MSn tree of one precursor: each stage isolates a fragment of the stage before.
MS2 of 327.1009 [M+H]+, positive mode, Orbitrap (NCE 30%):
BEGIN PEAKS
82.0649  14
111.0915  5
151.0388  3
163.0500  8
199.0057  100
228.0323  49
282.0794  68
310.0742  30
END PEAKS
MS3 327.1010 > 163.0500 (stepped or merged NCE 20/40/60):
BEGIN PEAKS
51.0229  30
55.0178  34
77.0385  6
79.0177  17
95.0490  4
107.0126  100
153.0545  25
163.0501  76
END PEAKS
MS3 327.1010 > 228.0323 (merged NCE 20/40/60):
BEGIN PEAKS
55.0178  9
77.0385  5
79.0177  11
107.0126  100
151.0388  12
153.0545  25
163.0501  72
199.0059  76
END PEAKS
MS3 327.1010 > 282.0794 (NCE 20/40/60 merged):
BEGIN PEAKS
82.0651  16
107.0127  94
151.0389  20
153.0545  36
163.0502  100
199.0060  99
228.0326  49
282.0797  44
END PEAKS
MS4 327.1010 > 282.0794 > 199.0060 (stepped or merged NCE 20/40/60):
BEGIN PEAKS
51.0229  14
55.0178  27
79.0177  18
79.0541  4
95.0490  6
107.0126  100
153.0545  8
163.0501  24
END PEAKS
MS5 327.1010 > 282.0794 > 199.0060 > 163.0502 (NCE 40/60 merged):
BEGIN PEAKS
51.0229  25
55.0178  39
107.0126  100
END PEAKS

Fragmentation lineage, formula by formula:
C14H19N2O5S+ -(C5H9NO)-> C9H10NO4S+
C14H19N2O5S+ -(CH3NO)-> C13H16NO4S+ -(C5H9N)-> C8H7O4S+
1. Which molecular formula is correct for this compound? C14H18N2O5S
2. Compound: 1-(2,3-dihydro-1,4-benzodioxin-6-ylsulfonyl)piperidine-4-carboxamide
3. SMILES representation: NC(=O)C1CCN(S(=O)(=O)c2ccc3c(c2)OCCO3)CC1
